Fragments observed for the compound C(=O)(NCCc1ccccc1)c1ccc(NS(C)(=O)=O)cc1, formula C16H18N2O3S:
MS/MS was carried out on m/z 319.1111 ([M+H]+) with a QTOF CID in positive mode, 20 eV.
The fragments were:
[105.070,0.072] = C8H9+, [198.022,1.000] = C8H8NO3S+, [200.020,0.061], [319.112,0.546] = C16H19N2O3S+
